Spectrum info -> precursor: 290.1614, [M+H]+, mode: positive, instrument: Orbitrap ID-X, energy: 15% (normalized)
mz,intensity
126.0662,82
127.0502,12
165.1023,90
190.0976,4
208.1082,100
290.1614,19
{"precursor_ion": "C14H20N5O2+", "formula": "C14H19N5O2", "groups": "amide, imidazole, pyrazole", "smiles": "Cn1cnc(C(=O)NCC2(c3cnn(C)c3)CCCO2)c1", "name": "1-methyl-N-{[2-(1-methyl-1H-pyrazol-4-yl)oxolan-2-yl]methyl}-1H-imidazole-4-carboxamide"}
